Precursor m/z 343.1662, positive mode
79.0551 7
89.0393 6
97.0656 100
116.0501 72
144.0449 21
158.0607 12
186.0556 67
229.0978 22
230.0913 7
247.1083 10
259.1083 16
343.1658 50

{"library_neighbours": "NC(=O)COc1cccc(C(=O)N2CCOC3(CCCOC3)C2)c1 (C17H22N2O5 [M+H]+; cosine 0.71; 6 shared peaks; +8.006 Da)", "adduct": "[M+H]+", "formula": "C19H22N2O4", "fragments": "259.1083 C14H15N2O3+; 247.1083 C13H15N2O3+; 229.0978 C13H13N2O2+; 186.0556 C11H8NO2+; 158.0607 C10H8NO+; 144.0449 C9H6NO+; 116.0501 C8H6N+; 97.0656 C6H9O+", "name": "4-(5-methyl-2-phenyl-1,3-oxazole-4-carbonyl)-1,8-dioxa-4-azaspiro[5.5]undecane", "smiles": "Cc1oc(-c2ccccc2)nc1C(=O)N1CCOC2(CCCOC2)C1", "instrument": "Bruker timsTOF Pro 2", "collision_energy": "20/40/60 eV combined"}
